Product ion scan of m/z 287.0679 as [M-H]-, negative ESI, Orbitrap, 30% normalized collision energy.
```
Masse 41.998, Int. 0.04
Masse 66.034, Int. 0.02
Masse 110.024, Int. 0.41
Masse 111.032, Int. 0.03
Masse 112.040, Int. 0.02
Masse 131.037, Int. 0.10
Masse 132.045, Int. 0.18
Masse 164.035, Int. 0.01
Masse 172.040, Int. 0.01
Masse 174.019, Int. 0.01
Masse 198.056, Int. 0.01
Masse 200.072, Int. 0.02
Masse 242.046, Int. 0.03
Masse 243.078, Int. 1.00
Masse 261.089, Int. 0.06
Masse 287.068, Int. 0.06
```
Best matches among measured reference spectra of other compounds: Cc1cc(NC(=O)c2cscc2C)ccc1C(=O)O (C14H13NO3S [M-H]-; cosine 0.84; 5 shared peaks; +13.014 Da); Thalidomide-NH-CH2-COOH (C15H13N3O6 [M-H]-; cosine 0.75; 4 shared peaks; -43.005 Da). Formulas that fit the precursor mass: C10H8F4N6 (+1.8 ppm), C14H12N2O5 (+1.9 ppm), C11H19ClF2O2S (-3.7 ppm); 24 CHNOPSFCl formulas within 5 ppm. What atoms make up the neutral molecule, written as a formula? C14H12N2O5. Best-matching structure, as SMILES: O=C1CCC(N2Cc3ccc(C(=O)O)cc3C2=O)C(=O)N1.
